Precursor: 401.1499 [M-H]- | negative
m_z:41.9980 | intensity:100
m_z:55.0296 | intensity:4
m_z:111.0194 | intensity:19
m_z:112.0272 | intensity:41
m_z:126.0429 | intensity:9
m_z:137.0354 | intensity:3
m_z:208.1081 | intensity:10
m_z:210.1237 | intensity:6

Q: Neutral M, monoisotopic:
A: 402.1571
Q: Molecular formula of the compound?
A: C19H23ClN6O2
Q: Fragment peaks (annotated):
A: 137.0354 C6H5N2O2-; 111.0194 C4H3N2O2-; 55.0296 C2H3N2-; 41.9980 CNO-
Q: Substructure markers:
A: 41.9980 = cyanate
Q: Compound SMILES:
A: Cn1c(CN2CCC(C3(C)NC(=O)NC3=O)CC2)nnc1-c1ccc(Cl)cc1
Q: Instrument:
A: Orbitrap ID-X
Q: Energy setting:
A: NCE 60
